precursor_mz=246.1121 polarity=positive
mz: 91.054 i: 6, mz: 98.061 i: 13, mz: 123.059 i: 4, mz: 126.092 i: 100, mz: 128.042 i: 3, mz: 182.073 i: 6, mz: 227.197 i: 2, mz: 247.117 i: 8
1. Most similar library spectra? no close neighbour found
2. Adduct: [M+H-NH3]+
3. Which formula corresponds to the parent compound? C14H18N2O3
4. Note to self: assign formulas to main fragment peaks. 126.092 C7H12NO+, 98.061 C5H8NO+, 91.054 C7H7+
5. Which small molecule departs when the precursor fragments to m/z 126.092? C7H4O2
6. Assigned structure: CN(C(=O)CCOc1ccc(C(N)=O)cc1)C1CC1
7. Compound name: 4-{2-[cyclopropyl(methyl)carbamoyl]ethoxy}benzamide
8. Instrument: Bruker timsTOF Pro 2
9. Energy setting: stepped 20/40/60 eV
10. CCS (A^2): 155.6
